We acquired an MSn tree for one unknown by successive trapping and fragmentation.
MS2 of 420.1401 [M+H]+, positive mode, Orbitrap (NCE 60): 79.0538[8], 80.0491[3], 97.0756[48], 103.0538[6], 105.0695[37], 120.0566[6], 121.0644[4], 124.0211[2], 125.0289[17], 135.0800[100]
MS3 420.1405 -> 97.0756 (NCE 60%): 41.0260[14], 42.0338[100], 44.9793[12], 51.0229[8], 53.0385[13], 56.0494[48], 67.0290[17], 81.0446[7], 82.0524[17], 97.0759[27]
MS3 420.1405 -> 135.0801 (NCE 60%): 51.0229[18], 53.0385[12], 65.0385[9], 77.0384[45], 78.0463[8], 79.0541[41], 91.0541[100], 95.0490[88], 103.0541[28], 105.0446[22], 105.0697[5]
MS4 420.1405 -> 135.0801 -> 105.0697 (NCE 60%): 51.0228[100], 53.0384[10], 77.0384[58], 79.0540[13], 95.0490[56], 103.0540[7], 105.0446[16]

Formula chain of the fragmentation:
C20H26N3O3S2+ -(C15H17NO3S2)-> C5H9N2+
C20H26N3O3S2+ -(C11H15N3O2S2)-> C9H11O+ -(CH2O)-> C8H9+
Deduce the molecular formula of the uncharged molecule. C20H25N3O3S2. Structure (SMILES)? COc1ccc(CCS(=O)(=O)NCC(c2ccsc2)n2nc(C)cc2C)cc1.
